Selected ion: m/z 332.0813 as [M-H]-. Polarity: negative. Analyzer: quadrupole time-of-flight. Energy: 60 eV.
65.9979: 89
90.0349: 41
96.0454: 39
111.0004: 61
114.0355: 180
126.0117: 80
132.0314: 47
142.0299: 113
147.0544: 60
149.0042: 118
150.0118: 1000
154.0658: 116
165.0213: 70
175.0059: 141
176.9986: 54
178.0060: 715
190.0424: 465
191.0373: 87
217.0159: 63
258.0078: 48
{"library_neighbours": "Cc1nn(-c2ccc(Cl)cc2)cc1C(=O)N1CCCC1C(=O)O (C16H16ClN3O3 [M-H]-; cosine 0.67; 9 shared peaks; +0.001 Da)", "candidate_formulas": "C16H16ClN3O3 (+1.7 ppm), C14H21ClNO4P (-3.3 ppm), C9H18F3N5OS2 (-5.7 ppm); 75 CHNOPSFCl formulas within 10 ppm", "formula": "C16H16ClN3O3", "smiles": "Cc1nn(-c2ccc(Cl)cc2)cc1C(=O)N(CC(=O)O)C1CC1"}
